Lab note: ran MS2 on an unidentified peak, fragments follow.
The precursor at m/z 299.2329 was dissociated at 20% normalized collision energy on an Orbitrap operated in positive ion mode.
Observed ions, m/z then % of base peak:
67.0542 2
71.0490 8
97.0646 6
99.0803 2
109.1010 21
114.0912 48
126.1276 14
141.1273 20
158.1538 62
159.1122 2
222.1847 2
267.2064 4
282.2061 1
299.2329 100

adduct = [M+H]+
formula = C16H30N2O3
smiles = CCC1(CC)C(NC(=O)C(N)C2CCOCC2)CC1OC
